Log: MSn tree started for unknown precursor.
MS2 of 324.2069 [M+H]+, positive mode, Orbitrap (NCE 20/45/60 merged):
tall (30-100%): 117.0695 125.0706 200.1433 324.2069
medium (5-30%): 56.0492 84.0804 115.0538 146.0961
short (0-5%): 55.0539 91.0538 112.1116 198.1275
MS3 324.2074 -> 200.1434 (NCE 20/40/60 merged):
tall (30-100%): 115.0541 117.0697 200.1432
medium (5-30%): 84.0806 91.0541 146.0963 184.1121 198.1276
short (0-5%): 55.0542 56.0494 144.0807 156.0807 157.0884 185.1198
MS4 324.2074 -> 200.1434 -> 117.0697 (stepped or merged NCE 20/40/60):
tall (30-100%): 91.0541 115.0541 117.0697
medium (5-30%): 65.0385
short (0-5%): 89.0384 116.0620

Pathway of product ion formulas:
C20H26N3O+ -(C6H8N2O)-> C14H18N+ -(C5H9N)-> C9H9+
Question: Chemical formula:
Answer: C20H25N3O
Question: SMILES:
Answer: CCc1cnc(OC2CCN(C3Cc4ccccc4C3)CC2)nc1
